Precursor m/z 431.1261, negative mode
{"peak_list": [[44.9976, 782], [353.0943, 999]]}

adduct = [M+HCOO]-
formula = C20H19FN2O5
smiles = COC(=O)N1CCc2ccc(F)cc2C1C(=O)NCc1ccc2c(c1)OCO2
instrument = Orbitrap ID-X
collision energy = 15% (normalized)
